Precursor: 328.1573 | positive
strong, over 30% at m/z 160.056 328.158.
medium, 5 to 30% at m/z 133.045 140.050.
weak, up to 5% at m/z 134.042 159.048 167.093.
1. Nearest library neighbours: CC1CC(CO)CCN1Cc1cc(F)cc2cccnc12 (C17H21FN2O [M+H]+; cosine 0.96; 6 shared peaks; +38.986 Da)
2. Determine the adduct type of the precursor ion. [M+H]+
3. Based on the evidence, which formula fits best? C17H18FN5O
4. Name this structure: 5-{1-[(6-fluoroquinolin-8-yl)methyl]piperidin-3-yl}-2,3-dihydro-1H-1,2,4-triazol-3-one
5. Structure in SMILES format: O=c1nc(C2CCCN(Cc3cc(F)cc4cccnc34)C2)[nH][nH]1
6. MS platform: Bruker timsTOF Pro 2
7. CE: stepped 20/40/60 eV
8. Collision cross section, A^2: 173.9
